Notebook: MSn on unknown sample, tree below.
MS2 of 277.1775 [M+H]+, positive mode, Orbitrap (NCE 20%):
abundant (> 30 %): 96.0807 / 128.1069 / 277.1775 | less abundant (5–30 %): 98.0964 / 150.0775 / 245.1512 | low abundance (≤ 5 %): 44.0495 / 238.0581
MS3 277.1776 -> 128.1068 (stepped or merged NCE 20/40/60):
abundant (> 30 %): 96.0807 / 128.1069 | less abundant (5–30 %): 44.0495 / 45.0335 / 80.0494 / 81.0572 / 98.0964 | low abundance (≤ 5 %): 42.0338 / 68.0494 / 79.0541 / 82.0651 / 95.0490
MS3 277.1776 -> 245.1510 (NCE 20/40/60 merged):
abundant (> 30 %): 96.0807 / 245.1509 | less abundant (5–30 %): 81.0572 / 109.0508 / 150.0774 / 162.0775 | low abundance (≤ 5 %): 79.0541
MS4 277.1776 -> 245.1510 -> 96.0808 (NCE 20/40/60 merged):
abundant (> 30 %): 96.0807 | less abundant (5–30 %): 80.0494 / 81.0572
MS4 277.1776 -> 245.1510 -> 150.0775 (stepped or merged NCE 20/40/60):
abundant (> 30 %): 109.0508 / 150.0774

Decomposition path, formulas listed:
C13H21N6O+ -(C6H7N5)-> C7H14NO+
C13H21N6O+ -(CH4O)-> C12H17N6+ -(C6H7N5)-> C6H10N+
C13H21N6O+ -(CH4O)-> C12H17N6+ -(C6H9N)-> C6H8N5+
Formula: C13H20N6O
Smiles: COCC1(CNc2cc(C)nc3ncnn23)CCCN1
